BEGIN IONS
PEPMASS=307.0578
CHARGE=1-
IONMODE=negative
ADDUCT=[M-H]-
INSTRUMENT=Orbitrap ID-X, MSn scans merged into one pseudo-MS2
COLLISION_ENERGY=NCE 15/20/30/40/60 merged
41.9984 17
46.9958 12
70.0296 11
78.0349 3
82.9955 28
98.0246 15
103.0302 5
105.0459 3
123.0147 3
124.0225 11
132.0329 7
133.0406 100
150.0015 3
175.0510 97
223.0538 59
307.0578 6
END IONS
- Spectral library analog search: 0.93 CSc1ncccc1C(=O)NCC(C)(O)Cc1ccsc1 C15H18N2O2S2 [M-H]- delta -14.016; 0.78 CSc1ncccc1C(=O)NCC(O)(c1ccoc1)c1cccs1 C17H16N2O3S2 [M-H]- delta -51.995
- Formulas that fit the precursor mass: C11H12ClF3N4O (-0.3 ppm), C14H16N2O2S2 (-0.8 ppm), C8H13ClF4N4O2 (-4.0 ppm); 40 CHNOPSFCl formulas within 5 ppm
- Determine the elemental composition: C14H16N2O2S2
- What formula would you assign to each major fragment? 223.0538 C10H11N2O2S-; 175.0510 C9H7N2O2-; 133.0406 C7H5N2O-; 124.0225 C6H6NS-; 98.0246 C4H4NO2-; 82.9955 C4H3S-; 46.9958 CH3S-; 41.9984 CNO-
- The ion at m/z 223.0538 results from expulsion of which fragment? C4H4S
- Any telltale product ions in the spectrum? 41.9984 = cyanate
- SMILES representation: CSc1ncccc1C(=O)NCC(C)(O)c1cccs1
